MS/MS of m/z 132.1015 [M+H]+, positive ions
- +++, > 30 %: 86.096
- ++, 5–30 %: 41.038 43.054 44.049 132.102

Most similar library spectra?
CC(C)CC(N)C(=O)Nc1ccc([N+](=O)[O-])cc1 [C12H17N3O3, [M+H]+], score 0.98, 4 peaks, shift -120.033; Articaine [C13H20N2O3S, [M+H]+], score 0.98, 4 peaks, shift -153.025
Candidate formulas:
C6H13NO2 (-3.1 ppm)
What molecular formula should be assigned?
C6H13NO2
Indicative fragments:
86.096 = leucine/isoleucine immonium
Note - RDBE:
1
Is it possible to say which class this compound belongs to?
Amino acids, peptides, and analogues
What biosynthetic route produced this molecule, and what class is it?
Amino acids and Peptides; Small peptides
Substructures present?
carboxylic acid, primary amine
Write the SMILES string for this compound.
CC(C)CC(N)C(=O)O
Putative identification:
L-leucine
Taxonomic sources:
Caenorhabditis elegans, Homo sapiens, Saccharomyces cerevisiae, Punica granatum, among others
MS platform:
Orbitrap ID-X
Collision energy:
merged NCE 15/20/60
